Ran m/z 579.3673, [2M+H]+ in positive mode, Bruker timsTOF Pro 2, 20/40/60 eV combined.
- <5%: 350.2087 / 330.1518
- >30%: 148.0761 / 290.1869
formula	C16H23N3O2
fragments	290.1869 C16H24N3O2+; 148.0761 C9H10NO+
smiles	CN(C)c1ccc(C(=O)N2CCN3CCOCC3C2)cc1
